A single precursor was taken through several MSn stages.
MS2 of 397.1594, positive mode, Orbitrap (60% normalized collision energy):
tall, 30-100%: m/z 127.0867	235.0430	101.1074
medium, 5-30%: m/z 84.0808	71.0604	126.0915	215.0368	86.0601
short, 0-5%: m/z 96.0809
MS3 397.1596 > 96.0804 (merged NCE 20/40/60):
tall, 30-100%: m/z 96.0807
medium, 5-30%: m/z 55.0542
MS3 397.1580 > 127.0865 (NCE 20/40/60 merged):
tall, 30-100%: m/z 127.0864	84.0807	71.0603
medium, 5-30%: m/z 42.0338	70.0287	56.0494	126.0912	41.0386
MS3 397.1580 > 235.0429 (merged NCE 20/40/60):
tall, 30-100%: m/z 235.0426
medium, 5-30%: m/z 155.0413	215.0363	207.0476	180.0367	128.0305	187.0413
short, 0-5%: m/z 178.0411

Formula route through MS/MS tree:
C17H20F3N6O2+ -(C11H10F3N5O2)-> C6H10N+
C17H20F3N6O2+ -(C11H9F3N4O)-> C6H11N2O+
C17H20F3N6O2+ -(C7H15FN2O)-> C10H5F2N4O+
Question: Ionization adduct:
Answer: [M+H]+
Question: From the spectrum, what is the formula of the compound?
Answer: C17H19F3N6O2
Question: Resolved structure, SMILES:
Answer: CC(=O)N1CCN(C(=O)Nc2ccn(-c3ncccc3C(F)(F)F)n2)C(C)C1
